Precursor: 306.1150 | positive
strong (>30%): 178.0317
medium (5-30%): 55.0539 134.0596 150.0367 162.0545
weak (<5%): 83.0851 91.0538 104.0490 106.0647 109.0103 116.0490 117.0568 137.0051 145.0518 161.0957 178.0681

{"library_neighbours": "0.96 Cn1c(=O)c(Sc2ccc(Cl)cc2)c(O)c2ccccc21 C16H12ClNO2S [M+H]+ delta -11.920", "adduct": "[M+H]+", "formula": "C16H19NO3S", "smiles": "Cn1c(=O)c([S+]([O-])C2CCCCC2)c(O)c2ccccc21", "instrument": "Orbitrap ID-X", "collision_energy": "NCE 60"}
